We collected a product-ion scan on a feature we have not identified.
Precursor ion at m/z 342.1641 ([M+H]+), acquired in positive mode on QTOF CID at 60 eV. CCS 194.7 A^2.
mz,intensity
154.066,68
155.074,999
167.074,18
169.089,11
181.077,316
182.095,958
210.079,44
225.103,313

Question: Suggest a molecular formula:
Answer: C19H23N3OS
Question: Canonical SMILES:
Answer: CC(NC(=O)N1CCCSCC1)c1ccc(-c2ccncc2)cc1
